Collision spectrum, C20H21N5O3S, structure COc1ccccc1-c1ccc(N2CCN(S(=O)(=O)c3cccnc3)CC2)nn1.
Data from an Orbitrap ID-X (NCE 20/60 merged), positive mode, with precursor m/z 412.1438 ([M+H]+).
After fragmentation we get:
[412.144, 100] <C20H22N5O3S+>;[214.097, 20] <C12H12N3O+>;[240.113, 14] <C14H14N3O+>;[202.097, 13];[228.113, 11] <C13H14N3O+>;[269.140, 6] <C15H17N4O+>;[242.129, 5] <C14H16N3O+>;[255.124, 4] <C14H15N4O+>;[226.098, 4] <C13H12N3O+>;[212.082, 3] <C12H10N3O+>;[187.086, 3] <C11H11N2O+>;[185.071, 3]
